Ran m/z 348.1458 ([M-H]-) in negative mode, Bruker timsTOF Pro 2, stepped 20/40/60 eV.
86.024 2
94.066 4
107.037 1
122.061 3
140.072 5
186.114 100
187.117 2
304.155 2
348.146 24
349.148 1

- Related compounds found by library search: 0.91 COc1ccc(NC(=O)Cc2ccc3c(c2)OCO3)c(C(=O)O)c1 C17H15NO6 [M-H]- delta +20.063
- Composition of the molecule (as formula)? C18H23NO6
- Annotated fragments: 186.114 C9H16NO3-; 140.072 C7H10NO2-; 94.066 C6H8N-
- Detected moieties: carboxylic acid, amide, benzene ring
- Proposed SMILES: CCOC1CC(NC(=O)Cc2ccc3c(c2)OCO3)(C(=O)O)C1(C)C
